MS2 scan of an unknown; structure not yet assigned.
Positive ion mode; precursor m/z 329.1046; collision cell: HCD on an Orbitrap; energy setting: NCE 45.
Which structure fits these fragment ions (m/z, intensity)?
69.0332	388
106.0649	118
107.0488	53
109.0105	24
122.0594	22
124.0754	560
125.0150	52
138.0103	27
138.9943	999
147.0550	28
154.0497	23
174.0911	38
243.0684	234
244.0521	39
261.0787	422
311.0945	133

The [M+H]+ assignment implies a neutral mass of 329.1046 - 1.0073 = 328.0973 Da.
Candidates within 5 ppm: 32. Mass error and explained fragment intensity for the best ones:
C17H17N2O3P -1.1 ppm, 91%
C18H17ClN2O2 -1.6 ppm, 98%
C10H14FN8O2P +3.6 ppm, 94%
C14H18FN2O4P -4.6 ppm, 97%
Result: C18H17ClN2O2 (-1.6 ppm, RDBE 11). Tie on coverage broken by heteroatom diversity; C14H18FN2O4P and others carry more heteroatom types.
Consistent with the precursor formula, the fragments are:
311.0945 C18H16ClN2O+, loss of water (H2O)
261.0787 C14H14ClN2O+, loss of C4H4O
243.0684 C14H12ClN2+, loss of C4H6O2
138.9943 C7H4ClO+, loss of C11H14N2O
69.0332 C4H5O+, loss of C14H13ClN2O
Which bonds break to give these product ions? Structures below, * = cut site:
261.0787 *Nc1cccc(NC(=O)c2cccc(Cl)c2)c1C
138.9943 *C(=O)c1cccc(Cl)c1
69.0332 *C(=O)C1CC1
The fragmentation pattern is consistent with Cc1c(NC(=O)c2cccc(Cl)c2)cccc1NC(=O)C1CC1, formula C18H17ClN2O2.
